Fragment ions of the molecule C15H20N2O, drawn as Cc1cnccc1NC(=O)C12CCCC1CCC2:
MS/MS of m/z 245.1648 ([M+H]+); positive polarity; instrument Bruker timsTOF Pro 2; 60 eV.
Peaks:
[67.055, 1.00]
[109.102, 0.70]
[81.071, 0.44]
[110.061, 0.36]
[79.055, 0.27]
[109.077, 0.25]
[65.039, 0.17]
[91.055, 0.08]
[107.087, 0.07]
[92.050, 0.05]
[77.039, 0.05]
[108.069, 0.04]
[94.077, 0.04]
CCS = 162.3
